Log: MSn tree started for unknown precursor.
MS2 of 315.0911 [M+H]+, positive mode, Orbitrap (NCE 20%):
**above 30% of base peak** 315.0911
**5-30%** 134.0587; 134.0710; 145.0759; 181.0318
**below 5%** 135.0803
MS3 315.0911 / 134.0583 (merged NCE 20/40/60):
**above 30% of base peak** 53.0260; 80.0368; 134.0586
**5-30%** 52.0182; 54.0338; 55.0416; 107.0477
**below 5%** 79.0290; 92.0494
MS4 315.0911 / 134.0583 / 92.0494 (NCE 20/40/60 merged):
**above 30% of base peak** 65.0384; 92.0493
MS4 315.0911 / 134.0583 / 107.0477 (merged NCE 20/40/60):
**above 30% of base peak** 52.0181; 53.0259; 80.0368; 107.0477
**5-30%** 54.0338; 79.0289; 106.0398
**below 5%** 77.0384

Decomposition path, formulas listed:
C15H15N4O2S+, minus C9H9O2S gives C6H6N4+, minus N3 gives C6H6N+
C15H15N4O2S+, minus C9H9O2S gives C6H6N4+, minus CHN gives C5H5N3+
Formula	C15H14N4O2S
Smiles	C1CCc2ccc(S(=O)(=O)Nc3cccn4cnnc34)cc21
Name	N-{[1,2,4]TRIAZOLO[4,3-A]PYRIDIN-8-YL}-2,3-DIHYDRO-1H-INDENE-5-SULFONAMIDE
